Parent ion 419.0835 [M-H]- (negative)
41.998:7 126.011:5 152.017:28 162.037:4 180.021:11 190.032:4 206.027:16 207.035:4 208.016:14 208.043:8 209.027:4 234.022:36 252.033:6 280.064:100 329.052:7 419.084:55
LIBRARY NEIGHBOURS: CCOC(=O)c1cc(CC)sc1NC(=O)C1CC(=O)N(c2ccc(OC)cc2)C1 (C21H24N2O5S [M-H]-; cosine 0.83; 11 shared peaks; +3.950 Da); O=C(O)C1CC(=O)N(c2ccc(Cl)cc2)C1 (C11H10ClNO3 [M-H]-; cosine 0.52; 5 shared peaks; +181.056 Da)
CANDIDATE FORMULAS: C18H23ClF2N2OS2 (-0.2 ppm), C20H21ClN2O4S (-0.7 ppm), C14H22ClN6O3PS (+1.8 ppm), C13H21FO14 (-1.8 ppm); 136 CHNOPSFCl formulas within 5 ppm
FORMULA: C20H21ClN2O4S
FRAGMENTS: 280.064 C13H14NO4S-; 234.022 C11H8NO3S-; 208.016 C10H7ClNO2-; 206.027 C10H8NO2S-; 152.017 C7H6NOS-
DIAGNOSTIC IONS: 41.998 = cyanate
SMILES: CCOC(=O)c1c(NC(=O)C2CC(=O)N(c3ccc(Cl)cc3)C2)sc(C)c1C
INSTRUMENT: Orbitrap ID-X
COLLISION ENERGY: stepped or merged NCE 20/30/60
